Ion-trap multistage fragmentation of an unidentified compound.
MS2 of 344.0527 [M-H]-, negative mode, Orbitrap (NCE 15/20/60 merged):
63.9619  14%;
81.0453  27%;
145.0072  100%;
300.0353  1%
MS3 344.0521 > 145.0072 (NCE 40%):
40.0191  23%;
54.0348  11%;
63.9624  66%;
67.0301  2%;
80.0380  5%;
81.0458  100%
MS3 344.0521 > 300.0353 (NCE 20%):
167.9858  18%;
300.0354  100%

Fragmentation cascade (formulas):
C13H12F2N3O4S- -(C9H7F2NO2)-> C4H5N2O2S-
Formula: C13H13F2N3O4S
Smiles: CN(C(C(=O)O)c1c(F)cccc1F)S(=O)(=O)c1cn(C)cn1
